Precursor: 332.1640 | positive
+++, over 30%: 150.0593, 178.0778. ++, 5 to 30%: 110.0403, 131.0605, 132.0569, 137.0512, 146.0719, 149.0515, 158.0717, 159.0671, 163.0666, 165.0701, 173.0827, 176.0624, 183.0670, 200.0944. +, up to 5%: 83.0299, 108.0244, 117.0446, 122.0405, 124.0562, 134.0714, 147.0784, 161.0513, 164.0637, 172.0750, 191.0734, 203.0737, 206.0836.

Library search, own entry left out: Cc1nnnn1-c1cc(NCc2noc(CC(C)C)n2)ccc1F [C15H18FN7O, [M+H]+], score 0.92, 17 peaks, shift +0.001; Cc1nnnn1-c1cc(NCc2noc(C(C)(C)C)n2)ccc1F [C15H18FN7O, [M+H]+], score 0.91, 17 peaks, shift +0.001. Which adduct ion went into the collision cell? [M+H]+. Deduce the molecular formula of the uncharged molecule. C15H18FN7O. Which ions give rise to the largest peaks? 191.0734 C9H8FN4+; 178.0778 C9H9FN3+; 176.0624 C9H7FN3+; 164.0637 C8H7FN3+; 124.0562 C7H7FN+; 122.0405 C7H5FN+; 110.0403 C6H5FN+. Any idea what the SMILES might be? CCCCc1nc(CNc2ccc(F)c(-n3nnnc3C)c2)no1. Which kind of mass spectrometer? Bruker timsTOF Pro 2. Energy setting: 40 eV. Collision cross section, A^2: 182.9.
